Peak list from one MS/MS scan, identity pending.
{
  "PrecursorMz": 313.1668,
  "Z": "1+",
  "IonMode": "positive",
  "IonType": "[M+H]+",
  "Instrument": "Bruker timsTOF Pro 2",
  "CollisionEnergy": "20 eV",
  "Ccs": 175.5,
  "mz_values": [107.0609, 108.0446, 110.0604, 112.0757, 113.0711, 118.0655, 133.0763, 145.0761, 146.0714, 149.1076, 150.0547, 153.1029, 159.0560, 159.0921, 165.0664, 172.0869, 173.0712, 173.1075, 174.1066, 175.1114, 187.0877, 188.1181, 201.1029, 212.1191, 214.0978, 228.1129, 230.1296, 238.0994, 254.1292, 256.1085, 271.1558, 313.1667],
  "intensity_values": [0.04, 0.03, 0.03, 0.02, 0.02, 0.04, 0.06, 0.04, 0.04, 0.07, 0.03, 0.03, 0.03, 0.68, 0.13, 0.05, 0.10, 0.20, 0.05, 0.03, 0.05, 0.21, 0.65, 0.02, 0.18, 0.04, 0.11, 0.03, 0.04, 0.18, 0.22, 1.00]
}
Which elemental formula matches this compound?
C17H20N4O2
Which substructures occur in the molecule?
lactam; secondary amine; pyridine
Top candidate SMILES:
Cc1cc(CNC2CC(=O)N(C3CC3)C2c2cccnc2)no1
